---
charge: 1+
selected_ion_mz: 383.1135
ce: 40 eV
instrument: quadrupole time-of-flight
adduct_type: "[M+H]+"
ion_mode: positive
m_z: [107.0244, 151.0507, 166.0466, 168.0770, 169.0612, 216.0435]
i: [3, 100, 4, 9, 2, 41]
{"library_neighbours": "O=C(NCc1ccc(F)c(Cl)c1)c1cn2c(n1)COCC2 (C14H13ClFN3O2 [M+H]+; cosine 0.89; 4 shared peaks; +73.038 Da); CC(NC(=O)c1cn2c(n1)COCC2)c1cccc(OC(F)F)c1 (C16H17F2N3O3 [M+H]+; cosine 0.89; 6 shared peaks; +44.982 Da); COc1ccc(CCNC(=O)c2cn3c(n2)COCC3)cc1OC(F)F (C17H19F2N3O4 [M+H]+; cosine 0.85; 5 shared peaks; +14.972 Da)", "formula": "C17H14F4N4O2", "fragments": "216.0435 C10H6F4N+; 168.0770 C7H10N3O2+; 151.0507 C7H7N2O2+", "smiles": "O=C(NC(c1c[nH]c2cccc(F)c12)C(F)(F)F)c1cn2c(n1)COCC2", "name": "N-[2,2,2-trifluoro-1-(4-fluoro-1H-indol-3-yl)ethyl]-5H,6H,8H-imidazo[2,1-c][1,4]oxazine-2-carboxamide"}
